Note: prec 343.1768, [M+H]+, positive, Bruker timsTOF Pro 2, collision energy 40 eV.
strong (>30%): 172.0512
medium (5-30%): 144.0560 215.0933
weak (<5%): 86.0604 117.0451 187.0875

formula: C18H22N4O3
precursor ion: C18H23N4O3+
fragments: 215.0933 C11H11N4O+; 172.0512 C9H6N3O+; 144.0560 C8H6N3+
name: 2-{4-[4-(1H-1,2,4-triazol-5-yl)benzoyl]morpholin-3-yl}cyclopentan-1-ol
smiles: c1(-c2ncn[nH]2)ccc(C(=O)N2CCOCC2C2CCCC2O)cc1
